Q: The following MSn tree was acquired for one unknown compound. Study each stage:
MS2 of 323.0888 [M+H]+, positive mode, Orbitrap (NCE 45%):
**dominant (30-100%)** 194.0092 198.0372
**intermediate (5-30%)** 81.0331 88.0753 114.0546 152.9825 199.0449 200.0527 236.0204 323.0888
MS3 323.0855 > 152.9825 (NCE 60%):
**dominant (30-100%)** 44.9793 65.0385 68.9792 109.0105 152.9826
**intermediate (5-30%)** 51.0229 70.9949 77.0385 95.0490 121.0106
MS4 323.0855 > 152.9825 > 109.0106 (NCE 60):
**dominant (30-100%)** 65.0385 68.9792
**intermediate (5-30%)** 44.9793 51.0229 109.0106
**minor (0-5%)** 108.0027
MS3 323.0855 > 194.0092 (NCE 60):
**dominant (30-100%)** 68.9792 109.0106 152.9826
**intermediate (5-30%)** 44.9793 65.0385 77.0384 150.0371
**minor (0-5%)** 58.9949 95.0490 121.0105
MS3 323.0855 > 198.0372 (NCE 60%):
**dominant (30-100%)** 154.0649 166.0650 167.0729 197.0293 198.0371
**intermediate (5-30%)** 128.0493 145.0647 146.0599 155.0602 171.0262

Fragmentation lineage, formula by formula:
C15H19N2O2S2+ -(C6H11NO2)-> C9H8NS2+
Assigned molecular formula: C15H18N2O2S2
Assigned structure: Cc1nc(-c2cccs2)c(CCC(=O)N2CCOCC2)s1
